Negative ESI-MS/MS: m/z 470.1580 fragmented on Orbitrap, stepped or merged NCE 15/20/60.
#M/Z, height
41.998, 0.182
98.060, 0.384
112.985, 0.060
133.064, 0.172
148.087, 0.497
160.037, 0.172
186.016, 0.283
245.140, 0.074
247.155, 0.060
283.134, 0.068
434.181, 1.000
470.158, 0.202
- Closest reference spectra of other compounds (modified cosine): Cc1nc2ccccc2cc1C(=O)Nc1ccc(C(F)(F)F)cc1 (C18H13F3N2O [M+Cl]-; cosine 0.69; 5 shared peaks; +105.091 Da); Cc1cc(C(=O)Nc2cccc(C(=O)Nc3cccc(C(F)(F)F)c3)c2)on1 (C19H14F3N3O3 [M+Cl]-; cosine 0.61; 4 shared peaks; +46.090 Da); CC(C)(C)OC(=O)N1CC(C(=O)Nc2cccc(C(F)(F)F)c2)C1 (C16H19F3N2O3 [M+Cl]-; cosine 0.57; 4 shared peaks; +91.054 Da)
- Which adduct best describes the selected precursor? [M+Cl]-
- Neutral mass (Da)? 435.1882
- Formulas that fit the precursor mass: C21H24F3N5O2 (+0.9 ppm), C14H32F2N5O4PS (+1.2 ppm), C11H31ClN9O5P (+2.7 ppm); 74 CHNOPSFCl formulas within 5 ppm
- Give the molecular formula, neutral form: C21H24F3N5O2
- Which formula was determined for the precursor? C21H24ClF3N5O2-
- Which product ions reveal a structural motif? 41.998 = cyanate
- Annotated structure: Cn1c(CNC(=O)C2CCC2)nc2c1CN(C(=O)Nc1ccc(C(F)(F)F)cc1)CC2
